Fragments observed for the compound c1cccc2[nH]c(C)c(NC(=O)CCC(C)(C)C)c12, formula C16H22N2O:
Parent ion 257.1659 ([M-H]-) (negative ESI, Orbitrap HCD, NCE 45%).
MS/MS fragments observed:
m/z 41.998/0.44(CNO-) 111.082/0.03(C7H11O-) 116.051/0.03(C8H6N-) 128.108/1.00(C7H14NO-) 130.054/0.03(C8H6N2-) 143.062/0.02(C9H7N2-) 144.070/0.06(C9H8N2-) 145.077/0.33(C9H9N2-) 157.041/0.24(C9H5N2O-) 242.143/0.03(C15H18N2O-) 257.167/0.18(C16H21N2O-).
